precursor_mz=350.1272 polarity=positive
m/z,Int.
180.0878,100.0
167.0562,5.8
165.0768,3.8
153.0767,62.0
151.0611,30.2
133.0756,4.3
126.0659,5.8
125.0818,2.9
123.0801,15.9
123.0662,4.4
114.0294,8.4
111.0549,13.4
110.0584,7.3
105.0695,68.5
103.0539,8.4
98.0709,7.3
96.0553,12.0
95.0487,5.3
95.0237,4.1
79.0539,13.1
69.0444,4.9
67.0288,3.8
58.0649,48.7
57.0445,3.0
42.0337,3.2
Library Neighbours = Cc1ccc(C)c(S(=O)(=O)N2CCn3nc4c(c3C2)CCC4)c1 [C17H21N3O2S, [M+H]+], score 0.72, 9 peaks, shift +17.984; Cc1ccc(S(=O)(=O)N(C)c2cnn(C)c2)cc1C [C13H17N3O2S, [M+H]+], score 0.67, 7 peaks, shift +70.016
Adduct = [M+H]+
Candidate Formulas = C12H25F2NO4S2 (+1.8 ppm), C15H19N5O3S (-2.7 ppm), C16H25Cl2NO3 (-3.5 ppm); 38 CHNOPSFCl formulas within 5 ppm
Formula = C15H19N5O3S
Fragments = 180.0878 C7H10N5O+; 153.0767 C6H9N4O+; 151.0611 C6H7N4O+; 105.0695 C8H9+; 58.0649 C3H8N+
Smiles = Cc1ccc(S(=O)(=O)NCc2nnc3n2CCN(C)C3=O)c(C)c1
Instrument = Orbitrap ID-X
Collision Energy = NCE 60
